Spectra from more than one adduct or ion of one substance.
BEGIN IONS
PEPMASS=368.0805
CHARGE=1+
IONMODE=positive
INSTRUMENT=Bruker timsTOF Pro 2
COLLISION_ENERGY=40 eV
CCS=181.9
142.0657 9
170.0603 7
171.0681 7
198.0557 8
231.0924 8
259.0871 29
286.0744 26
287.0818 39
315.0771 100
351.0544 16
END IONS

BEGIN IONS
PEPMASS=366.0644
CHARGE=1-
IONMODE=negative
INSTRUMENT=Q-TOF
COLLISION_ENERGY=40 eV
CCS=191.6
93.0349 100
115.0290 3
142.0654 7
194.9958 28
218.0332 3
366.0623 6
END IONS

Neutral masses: 367.0732 from 368.0805 as [M+H]+; 367.0717 from 366.0644 as [M-H]-.
So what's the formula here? C19H14ClN3O3. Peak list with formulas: from the [M-H]- precursor, 194.9958 C8H4ClN2O2-, 142.0654 C10H8N-, 115.0290 C7H3N2-, 93.0349 C6H5O-. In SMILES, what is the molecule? NC(=O)c1ccc(Cl)c(NC(=O)c2ccnc(Oc3ccccc3)c2)c1.
